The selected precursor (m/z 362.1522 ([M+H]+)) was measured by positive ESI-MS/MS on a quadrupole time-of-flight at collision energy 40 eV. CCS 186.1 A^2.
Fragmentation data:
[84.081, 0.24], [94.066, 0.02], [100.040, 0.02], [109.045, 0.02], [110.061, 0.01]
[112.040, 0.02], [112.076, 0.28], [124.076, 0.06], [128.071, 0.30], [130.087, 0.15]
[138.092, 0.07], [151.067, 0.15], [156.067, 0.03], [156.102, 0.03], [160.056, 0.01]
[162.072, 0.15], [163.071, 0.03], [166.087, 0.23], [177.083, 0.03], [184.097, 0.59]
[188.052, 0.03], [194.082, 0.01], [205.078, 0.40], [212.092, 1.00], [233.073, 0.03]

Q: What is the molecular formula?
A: C18H20FN3O4
Q: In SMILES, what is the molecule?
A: Cc1ccc(-c2noc(CCC(=O)N3CCCC(C(=O)O)C3)n2)cc1F
